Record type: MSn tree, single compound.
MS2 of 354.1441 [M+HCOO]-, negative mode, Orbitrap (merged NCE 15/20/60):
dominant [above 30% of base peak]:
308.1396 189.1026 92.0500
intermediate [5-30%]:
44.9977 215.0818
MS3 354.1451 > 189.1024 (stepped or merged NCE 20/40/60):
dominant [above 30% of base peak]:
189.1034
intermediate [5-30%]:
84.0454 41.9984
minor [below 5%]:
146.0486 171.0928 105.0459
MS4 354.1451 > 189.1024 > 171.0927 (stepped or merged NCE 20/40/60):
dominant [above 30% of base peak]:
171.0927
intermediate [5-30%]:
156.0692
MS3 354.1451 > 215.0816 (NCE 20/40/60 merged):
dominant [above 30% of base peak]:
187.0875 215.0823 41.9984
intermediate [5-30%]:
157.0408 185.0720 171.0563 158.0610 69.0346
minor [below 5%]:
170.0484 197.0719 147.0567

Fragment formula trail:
C19H20N3O4- -(C8H7NO3)-> C11H13N2O- -(H2O)-> C11H11N2-
C19H20N3O4- -(C7H9NO2)-> C12H11N2O2-
Write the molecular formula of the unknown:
C18H19N3O2
Canonical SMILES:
Cc1ccc(NC(=O)Nc2ccccc2)cc1N1CCCC1=O
